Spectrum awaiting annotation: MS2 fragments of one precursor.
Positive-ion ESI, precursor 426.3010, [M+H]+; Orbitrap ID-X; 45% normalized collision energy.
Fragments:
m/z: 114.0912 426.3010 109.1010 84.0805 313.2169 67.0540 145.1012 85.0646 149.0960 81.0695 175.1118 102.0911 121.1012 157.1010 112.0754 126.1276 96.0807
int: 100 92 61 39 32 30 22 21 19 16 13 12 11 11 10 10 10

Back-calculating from [M+H]+, 426.3010 - 1.0073 yields a neutral mass of 425.2937 Da.
We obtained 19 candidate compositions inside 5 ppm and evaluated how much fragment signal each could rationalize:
C20H39N7OS +0.1 ppm, 100%
C24H40FNO4 -1.0 ppm, 97%
C27H39NO3 +1.7 ppm, 100%
C22H40ClN5O +3.7 ppm, 97%
C21H40N5O2P +4.1 ppm, 92%
Candidate C27H39NO3 preferred (+1.7 ppm, RDBE 9); candidates such as C20H39N7OS achieve the same coverage only with more heteroatom kinds.
Breaking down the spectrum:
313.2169 C21H29O2+, loss of C6H11NO
114.0912 C6H12NO+, loss of C21H28O2
109.1010 C8H13+, loss of C19H27NO3
84.0805 C5H10N+, loss of C22H30O3; tetrahydropyridinium (piperidine type)
67.0540 C5H7+, loss of C22H33NO3
Candidate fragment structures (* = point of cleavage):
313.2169 *C(C)C1(*)CCC2C(=C1C)C(=O)C1C2CC=C2CC(O)CCC21C
114.0912 *OC1CC(C)CNC1*
These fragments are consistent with Jervine, C27H39NO3 (CC1=C2C(=O)C3C(CC=C4CC(O)CCC43C)C2CCC12OC1CC(C)CNC1C2C).
How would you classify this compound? Lipids and lipid-like molecules > Steroids and steroid derivatives > Steroidal alkaloids
Genus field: Veratrum
